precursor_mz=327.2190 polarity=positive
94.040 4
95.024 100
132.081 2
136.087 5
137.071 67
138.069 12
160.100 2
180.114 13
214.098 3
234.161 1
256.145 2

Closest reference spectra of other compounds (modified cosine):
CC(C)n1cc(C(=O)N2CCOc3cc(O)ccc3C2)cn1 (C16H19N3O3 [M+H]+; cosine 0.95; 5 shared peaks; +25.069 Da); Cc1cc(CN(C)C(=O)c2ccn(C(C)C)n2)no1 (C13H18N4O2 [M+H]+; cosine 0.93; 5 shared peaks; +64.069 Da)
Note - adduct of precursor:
[M+H]+
Candidate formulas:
C11H28ClFN8 (+2.4 ppm), C19H26N4O (+3.3 ppm), C18H30O5 (+7.4 ppm); 19 CHNOPSFCl formulas within 10 ppm
What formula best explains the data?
C19H26N4O
Which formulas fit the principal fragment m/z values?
180.114 C9H14N3O+, 137.071 C7H9N2O+, 95.024 C4H3N2O+
Annotated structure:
CCC1CN(c2ccccc2)CCN1C(=O)c1ccn(C(C)C)n1
Instrument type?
Bruker timsTOF Pro 2
Collision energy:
40 eV
Collision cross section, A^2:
184.1
